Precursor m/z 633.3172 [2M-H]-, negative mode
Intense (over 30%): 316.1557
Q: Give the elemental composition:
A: C18H23NO4
Q: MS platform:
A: Bruker timsTOF Pro 2
Q: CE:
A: 20 eV
Q: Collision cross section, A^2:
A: 245.5
